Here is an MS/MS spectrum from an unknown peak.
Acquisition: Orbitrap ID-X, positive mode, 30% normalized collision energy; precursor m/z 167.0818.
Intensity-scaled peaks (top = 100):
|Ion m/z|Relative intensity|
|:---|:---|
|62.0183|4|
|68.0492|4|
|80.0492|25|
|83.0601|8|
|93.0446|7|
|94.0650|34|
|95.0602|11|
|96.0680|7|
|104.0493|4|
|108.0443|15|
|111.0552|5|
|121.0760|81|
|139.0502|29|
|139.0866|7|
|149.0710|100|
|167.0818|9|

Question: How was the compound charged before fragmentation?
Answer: [M+H]+
Question: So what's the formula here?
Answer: C8H10N2O2
Question: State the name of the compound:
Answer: 3-cyclopropyl-1-methyl-1H-pyrazole-4-carboxylic acid
Question: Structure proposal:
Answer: Cn1cc(C(=O)O)c(C2CC2)n1
